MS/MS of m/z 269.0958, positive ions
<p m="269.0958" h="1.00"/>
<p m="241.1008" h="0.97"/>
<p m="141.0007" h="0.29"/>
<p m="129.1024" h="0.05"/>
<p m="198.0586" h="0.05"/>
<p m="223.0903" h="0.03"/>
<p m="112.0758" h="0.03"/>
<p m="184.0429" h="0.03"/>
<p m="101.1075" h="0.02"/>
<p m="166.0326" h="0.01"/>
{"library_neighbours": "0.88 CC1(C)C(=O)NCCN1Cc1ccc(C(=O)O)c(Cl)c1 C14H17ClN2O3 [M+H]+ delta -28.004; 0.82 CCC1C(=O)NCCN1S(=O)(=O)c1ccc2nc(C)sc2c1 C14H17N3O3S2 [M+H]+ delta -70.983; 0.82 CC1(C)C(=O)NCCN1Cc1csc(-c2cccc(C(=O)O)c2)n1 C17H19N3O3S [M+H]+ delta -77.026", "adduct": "[M+H]+", "formula": "C12H16N2O3S", "neutral_losses": "CO (carbon monoxide) to 241.1008", "smiles": "N1(Cc2ccsc2C(=O)O)CCNC(=O)C1(C)C", "instrument": "Orbitrap ID-X", "collision_energy": "NCE 20%"}
